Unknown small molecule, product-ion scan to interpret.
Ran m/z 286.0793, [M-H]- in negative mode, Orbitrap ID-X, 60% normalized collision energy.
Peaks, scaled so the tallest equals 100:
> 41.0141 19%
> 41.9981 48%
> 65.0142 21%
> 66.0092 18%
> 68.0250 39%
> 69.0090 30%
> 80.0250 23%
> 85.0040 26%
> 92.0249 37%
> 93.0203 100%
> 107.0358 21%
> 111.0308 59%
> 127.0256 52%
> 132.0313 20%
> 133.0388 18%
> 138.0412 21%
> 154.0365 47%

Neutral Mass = 287.0866
Precursor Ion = C9H12N5O6-
Fragments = 154.0365 C4H4N5O2-, 111.0308 C3H3N4O-, 93.0203 C3HN4-, 92.0249 C4H2N3-, 41.9981 CNO-
Neutral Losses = C5H8O4 (an anhydropentose) to 154.0365
Formula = C9H13N5O6
Rdbe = 6
Class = Organooxygen compounds / Carbohydrates and carbohydrate conjugates
Groups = alcohol; aniline nitrogen; nitro; pyrimidine
Smiles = Nc1ncnc(NC2OC(CO)C(O)C2O)c1[N+](=O)[O-]
Name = Clitocine
